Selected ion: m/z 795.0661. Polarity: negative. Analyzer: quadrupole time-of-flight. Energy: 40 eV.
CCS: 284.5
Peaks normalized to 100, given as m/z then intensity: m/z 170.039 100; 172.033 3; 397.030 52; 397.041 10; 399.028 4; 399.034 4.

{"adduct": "[2M-H]-", "formula": "C16H16Cl2N4O2S", "fragments": "170.039 C6H8N3OS-", "groups": "urea; benzene ring; aryl chloride", "smiles": "O=C(Nc1nnc(C2CCCO2)s1)NC1CC1c1c(Cl)cccc1Cl"}
